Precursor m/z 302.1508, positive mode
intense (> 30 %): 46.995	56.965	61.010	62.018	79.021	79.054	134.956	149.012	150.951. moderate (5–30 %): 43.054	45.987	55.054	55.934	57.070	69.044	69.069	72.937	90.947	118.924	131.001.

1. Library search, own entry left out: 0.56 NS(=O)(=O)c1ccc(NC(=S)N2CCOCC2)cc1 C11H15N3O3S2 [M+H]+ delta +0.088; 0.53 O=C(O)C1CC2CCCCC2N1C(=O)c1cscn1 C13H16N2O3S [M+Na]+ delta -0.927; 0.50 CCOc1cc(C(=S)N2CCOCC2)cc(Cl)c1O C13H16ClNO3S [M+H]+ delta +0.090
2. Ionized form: [M+H-H2O]+
3. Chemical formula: C16H21N3O4
4. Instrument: Orbitrap ID-X
5. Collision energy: NCE 60%
